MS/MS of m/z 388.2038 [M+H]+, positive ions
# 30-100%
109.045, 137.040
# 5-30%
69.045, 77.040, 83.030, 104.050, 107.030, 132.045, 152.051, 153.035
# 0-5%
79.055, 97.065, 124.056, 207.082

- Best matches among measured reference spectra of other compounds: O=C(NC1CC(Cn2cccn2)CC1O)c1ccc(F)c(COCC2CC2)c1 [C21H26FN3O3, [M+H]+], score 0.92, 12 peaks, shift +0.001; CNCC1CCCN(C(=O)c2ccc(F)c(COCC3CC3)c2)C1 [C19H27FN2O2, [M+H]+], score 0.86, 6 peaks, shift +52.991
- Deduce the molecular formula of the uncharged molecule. C21H26FN3O3
- Determine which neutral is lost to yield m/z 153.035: C13H21N3O
- Groups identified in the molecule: amide; alcohol; benzene ring; imidazole; aryl fluoride
- Translate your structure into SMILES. O=C(NC1CC(Cn2ccnc2)CC1O)c1ccc(F)c(COCC2CC2)c1
- MS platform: Bruker timsTOF Pro 2
- Energy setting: 60 eV
- CCS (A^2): 198.9
